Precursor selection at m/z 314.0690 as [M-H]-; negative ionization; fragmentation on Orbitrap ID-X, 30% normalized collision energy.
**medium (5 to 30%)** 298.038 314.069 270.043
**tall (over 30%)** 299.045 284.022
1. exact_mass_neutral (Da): 315.0775
2. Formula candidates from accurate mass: C17H17NOS2 (+3.6 ppm), C16H14ClN3O2 (-3.7 ppm), C14H13ClF3N3 (+4.0 ppm); 30 CHNOPSFCl formulas within 5 ppm
3. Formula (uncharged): C16H14ClN3O2
4. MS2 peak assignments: 299.045 C15H10ClN3O2-; 298.038 C15H9ClN3O2-; 284.022 C14H7ClN3O2-; 270.043 C14H9ClN3O-
5. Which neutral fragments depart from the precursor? CH3 (a methyl radical) to 299.045
6. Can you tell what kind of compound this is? Benzodiazines
7. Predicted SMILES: COc1cc2ncnc(Nc3cccc(Cl)c3)c2cc1OC
8. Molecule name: Tyrphostin
